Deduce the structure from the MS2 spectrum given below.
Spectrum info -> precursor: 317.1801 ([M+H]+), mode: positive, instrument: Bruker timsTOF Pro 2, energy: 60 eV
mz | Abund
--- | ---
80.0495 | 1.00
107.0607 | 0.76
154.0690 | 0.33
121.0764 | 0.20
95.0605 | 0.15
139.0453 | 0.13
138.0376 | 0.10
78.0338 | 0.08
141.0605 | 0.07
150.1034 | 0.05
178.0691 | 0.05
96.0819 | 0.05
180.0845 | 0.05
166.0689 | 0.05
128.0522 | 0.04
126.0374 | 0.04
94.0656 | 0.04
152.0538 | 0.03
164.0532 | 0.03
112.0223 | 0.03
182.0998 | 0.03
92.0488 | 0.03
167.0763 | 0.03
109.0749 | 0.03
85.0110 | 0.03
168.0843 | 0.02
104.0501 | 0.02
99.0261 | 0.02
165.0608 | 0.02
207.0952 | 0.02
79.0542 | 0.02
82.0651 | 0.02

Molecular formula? C17H24N4S. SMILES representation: c1(C2CCCN(Cc3ccnc(N)c3)C2)nc(C(C)C)cs1. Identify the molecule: 4-({3-[4-(propan-2-yl)-1,3-thiazol-2-yl]piperidin-1-yl}methyl)pyridin-2-amine.
